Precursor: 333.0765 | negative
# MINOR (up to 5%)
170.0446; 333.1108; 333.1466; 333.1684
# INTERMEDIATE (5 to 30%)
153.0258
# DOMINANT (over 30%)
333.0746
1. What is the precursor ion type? [M-H]-
2. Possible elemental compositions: C8H21Cl2N6O2P (-0.9 ppm), C16H10F4N4 (-1.1 ppm), C14H23O3PS2 (+3.5 ppm), C15H17F3O3S (-3.8 ppm); 50 CHNOPSFCl formulas within 5 ppm
3. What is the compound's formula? C16H10F4N4
4. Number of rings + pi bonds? 12
5. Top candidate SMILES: N(c1cc(F)cc(F)c1)c1ccnc(Nc2cc(F)cc(F)c2)n1
6. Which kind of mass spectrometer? Orbitrap ID-X
7. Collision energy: 20% (normalized)
